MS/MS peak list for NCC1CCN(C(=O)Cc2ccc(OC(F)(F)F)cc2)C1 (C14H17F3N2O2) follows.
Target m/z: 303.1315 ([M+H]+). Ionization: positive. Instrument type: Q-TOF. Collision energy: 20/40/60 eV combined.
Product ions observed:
mz | RA | Annotation
--- | --- | ---
68.995 | 8 | CF3+
83.029 | 3 | 
84.081 | 38 | C5H10N+
101.108 | 29 | C5H13N2+
109.045 | 17 | 
175.037 | 70 | C8H6F3O+
274.106 | 2 | C13H15F3NO2+
303.132 | 100 | C14H18F3N2O2+
CCS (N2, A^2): 165.9
